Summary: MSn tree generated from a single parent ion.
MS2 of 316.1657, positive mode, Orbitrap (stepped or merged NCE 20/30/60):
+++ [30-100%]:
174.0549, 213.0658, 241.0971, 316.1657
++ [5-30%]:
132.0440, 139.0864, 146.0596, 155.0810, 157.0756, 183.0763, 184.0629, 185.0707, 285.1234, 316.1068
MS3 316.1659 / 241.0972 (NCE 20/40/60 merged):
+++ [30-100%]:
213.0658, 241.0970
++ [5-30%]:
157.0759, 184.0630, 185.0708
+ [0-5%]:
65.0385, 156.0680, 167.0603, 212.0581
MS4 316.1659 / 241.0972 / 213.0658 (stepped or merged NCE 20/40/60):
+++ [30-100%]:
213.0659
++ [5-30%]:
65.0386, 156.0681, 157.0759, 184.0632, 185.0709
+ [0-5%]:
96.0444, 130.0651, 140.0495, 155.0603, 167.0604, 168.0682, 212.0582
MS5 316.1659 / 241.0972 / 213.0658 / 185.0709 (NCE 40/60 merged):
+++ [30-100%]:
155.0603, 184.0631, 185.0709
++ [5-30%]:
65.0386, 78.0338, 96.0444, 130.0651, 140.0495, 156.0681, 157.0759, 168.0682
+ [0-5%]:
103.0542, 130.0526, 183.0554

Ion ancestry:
C17H22N3O3+, minus C3H9NO gives C14H13N2O2+, minus C2H4 gives C12H9N2O2+, minus CO gives C11H9N2O+
Q: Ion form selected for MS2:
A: [M+H]+
Q: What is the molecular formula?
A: C17H21N3O3
Q: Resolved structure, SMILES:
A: c1cc(Nc2ncccc2C(=O)NCC(C)O)ccc1OCC
